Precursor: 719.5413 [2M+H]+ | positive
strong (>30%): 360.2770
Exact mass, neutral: 359.2685
Neutral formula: C20H33N5O
Annotate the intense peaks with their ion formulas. 360.2770 C20H34N5O+
How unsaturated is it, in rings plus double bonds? 7
Instrument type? Bruker timsTOF Pro 2
CE: 20 eV
CCS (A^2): 272.5
